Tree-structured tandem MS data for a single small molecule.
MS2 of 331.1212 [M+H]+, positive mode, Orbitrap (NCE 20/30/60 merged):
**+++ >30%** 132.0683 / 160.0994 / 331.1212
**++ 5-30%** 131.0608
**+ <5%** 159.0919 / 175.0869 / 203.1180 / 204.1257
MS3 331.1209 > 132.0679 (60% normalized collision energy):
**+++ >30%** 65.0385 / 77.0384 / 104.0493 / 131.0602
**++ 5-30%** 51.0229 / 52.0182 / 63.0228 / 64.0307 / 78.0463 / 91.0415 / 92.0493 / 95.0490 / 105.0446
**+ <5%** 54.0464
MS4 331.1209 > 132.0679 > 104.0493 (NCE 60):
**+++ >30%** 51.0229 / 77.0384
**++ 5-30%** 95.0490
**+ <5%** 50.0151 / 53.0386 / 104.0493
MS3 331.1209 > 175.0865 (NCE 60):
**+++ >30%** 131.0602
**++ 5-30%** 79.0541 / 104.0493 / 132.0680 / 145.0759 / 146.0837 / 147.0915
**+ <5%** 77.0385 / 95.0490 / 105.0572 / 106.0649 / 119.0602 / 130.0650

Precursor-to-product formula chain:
C18H20ClN2O2+ -(C10H12ClO2)-> C8H8N2+ -(CH2N)-> C7H6N+
C18H20ClN2O2+ -(C8H9ClO)-> C10H11N2O+
1. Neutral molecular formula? C18H19ClN2O2
2. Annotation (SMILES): CCOCCn1c(COc2ccc(Cl)cc2)nc2ccccc21
